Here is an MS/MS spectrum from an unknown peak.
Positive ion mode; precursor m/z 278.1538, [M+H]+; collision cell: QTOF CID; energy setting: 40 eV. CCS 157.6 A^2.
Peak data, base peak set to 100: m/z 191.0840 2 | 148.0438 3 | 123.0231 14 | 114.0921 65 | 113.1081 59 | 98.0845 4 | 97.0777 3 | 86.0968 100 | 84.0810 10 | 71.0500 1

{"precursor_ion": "C11H24N3O3S+", "diagnostic_ions": "84.0810 = tetrahydropyridinium (piperidine type)", "formula": "C11H23N3O3S", "groups": "amide, sulfonamide, piperidine", "smiles": "CC(C)C(=O)NCCNS(=O)(=O)N1CCCCC1"}
